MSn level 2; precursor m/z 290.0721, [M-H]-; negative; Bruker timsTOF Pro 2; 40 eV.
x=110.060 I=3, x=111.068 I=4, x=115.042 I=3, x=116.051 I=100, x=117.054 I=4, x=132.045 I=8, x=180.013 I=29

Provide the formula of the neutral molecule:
C12H13N5O2S
Which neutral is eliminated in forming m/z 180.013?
C4H6N4
Tentative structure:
CCc1n[nH]c(NS(=O)(=O)c2cccc(CC#N)c2)n1
